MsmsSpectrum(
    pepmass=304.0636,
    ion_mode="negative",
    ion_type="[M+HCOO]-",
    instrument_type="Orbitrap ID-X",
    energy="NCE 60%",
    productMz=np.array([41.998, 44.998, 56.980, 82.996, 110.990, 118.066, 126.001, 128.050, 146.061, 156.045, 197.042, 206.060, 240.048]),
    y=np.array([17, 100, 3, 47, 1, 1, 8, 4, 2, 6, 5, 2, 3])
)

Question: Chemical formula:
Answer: C14H13NO2S
Question: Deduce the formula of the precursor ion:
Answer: C15H14NO4S-
Question: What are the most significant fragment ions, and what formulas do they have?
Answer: 156.045 C10H6NO-; 128.050 C9H6N-; 126.001 C5H4NOS-; 82.996 C4H3S-; 41.998 CNO-
Question: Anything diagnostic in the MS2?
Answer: 41.998 = cyanate
Question: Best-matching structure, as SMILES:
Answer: O=C(NC1c2ccccc2CC1O)c1ccsc1
